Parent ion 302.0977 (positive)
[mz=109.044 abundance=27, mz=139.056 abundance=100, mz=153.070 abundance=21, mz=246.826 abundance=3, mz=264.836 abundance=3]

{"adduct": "[M+NH4]+", "formula": "C12H13FN2O3S", "precursor_ion": "C12H17FN3O3S+", "smiles": "COc1ccc(S(=O)(=O)NC2(C#N)CC2)c(C)c1F", "instrument": "Bruker timsTOF Pro 2", "collision_energy": "40 eV", "ccs": "169.5"}
